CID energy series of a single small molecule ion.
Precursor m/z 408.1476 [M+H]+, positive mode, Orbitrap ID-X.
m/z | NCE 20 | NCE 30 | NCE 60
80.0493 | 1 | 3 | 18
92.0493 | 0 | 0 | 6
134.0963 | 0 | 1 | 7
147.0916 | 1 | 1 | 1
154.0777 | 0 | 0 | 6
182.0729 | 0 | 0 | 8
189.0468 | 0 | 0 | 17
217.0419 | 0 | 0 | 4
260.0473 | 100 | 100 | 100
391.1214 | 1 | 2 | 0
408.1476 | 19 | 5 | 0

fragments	260.0473 C14H11ClNO2+; 189.0468 C12H10Cl+; 80.0493 C5H6N+
formula	C23H22ClN3O2
smiles	NC(=O)c1ccc(Oc2ccc(CN3CCCC3c3cccnc3)cc2)c(Cl)c1
